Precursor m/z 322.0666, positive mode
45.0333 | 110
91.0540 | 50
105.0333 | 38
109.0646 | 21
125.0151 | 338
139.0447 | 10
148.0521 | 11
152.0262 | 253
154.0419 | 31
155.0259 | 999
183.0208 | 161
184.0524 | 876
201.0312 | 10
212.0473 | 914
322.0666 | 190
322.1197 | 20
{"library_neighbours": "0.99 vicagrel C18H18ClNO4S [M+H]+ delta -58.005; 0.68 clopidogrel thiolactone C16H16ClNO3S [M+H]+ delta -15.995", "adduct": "[M+H]+", "formula": "C16H16ClNO2S", "precursor_ion": "C16H17ClNO2S+", "smiles": "COC(=O)C(c1ccccc1Cl)N1CCc2ccsc2C1", "instrument": "Orbitrap ID-X", "collision_energy": "stepped or merged NCE 20/30/60"}
